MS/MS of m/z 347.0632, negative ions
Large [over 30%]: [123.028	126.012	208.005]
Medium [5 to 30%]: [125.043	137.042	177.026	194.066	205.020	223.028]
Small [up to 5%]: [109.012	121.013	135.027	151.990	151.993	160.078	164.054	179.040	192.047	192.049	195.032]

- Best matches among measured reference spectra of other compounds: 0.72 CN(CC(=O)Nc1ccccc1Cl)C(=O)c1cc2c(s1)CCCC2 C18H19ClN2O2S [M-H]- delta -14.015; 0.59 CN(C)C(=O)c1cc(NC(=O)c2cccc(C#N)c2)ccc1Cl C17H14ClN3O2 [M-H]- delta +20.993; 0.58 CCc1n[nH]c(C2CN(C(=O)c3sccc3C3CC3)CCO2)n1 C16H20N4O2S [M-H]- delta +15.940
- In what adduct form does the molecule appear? [M-H]-
- Possible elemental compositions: C17H17ClN2O2S (+1.6 ppm), C26H8N2 (+5.0 ppm), C14H18Cl2F4O (+9.7 ppm); 116 CHNOPSFCl formulas within 10 ppm
- Candidate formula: C17H17ClN2O2S
- Which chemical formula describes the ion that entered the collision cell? C17H16ClN2O2S-
- What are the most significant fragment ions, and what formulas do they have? 223.028 C10H8ClN2O2-; 208.005 C9H5ClN2O2-; 195.032 C9H8ClN2O-; 194.066 C10H12NOS-; 164.054 C9H10NS-; 126.012 C6H5ClN-; 125.043 C7H9S-; 123.028 C7H7S-
- Rings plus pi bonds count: 10
- SMILES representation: CN(CC(=O)Nc1cccc(Cl)c1)C(=O)c1cc2c(s1)CCC2
- MS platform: Bruker timsTOF Pro 2
- CE: 40 eV
- CCS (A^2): 186.9
